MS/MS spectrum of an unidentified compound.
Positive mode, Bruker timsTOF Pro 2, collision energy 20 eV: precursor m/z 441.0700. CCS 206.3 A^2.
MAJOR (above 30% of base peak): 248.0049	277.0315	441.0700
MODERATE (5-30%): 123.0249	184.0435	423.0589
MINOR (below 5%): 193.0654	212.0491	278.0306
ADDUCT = [M+H]+
NEUTRAL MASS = 440.0624
FORMULA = C17H17FN4O5S2
RDBE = 11
NAME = N4-{[5-(3-fluorophenyl)-1,2,4-oxadiazol-3-yl]methyl}-N1,N1-dimethylbenzene-1,4-disulfonamide
SMILES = CN(C)S(=O)(=O)c1ccc(S(=O)(=O)NCc2noc(-c3cccc(F)c3)n2)cc1
